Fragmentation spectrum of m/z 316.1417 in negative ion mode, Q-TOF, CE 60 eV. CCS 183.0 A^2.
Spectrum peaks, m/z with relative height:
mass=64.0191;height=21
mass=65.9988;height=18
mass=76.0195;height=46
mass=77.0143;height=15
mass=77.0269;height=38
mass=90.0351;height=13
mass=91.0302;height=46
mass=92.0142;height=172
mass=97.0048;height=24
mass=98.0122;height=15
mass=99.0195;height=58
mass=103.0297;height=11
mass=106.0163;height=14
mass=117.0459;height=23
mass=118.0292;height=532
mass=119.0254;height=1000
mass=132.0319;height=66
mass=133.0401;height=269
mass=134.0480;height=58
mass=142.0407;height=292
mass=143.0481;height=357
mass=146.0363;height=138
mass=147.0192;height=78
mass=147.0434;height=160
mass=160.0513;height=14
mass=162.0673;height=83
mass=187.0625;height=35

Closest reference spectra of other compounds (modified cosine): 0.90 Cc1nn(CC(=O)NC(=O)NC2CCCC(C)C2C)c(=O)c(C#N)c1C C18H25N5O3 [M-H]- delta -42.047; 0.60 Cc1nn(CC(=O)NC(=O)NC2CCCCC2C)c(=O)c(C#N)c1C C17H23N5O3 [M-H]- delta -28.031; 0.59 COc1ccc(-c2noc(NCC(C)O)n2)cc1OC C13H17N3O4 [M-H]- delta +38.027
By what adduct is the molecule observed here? [M-H]-
Candidate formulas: C15H19N5O3 (+0.6 ppm), C8H24FN7OS2 (+6.9 ppm), C10H25F2N5S2 (-9.4 ppm); 31 CHNOPSFCl formulas within 10 ppm
What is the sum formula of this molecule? C15H19N5O3
Annotate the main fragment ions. 162.0673 C8H8N3O-, 146.0363 C7H4N3O-, 142.0407 C8H4N3-, 133.0401 C7H5N2O-, 119.0254 C6H3N2O-, 118.0292 C7H4NO-, 99.0195 C3H3N2O2-, 91.0302 C5H3N2-
Resolved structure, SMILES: C1CCC(NC(=O)NC(=O)Cn2nc(C)c(C)c(C#N)c2=O)C1
